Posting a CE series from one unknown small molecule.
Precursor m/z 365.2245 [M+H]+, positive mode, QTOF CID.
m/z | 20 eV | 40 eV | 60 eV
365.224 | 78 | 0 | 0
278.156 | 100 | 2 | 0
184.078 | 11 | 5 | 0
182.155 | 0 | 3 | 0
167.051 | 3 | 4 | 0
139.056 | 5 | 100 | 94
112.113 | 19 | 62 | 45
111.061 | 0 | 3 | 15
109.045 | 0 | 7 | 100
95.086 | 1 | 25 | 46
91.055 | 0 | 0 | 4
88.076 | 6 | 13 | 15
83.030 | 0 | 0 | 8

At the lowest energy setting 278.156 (C16H21FNO2+) is the base peak; at the highest, 109.045 (C7H6F+) is.
FORMULA: C20H29FN2O3
SMILES: COc1ccc(F)cc1CC(=O)NC(C)C1(N2CCOCC2)CCCC1
NAME: 2-(5-fluoro-2-methoxyphenyl)-N-{1-[1-(morpholin-4-yl)cyclopentyl]ethyl}acetamide
